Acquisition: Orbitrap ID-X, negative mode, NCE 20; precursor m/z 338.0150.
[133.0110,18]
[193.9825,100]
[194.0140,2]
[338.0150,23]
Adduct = [M-H]-
Neutral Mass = 339.0233
Formula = C17H10ClN3OS
Smiles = N#Cc1ccc(NC(=O)c2sc(Cl)nc2-c2ccccc2)cc1
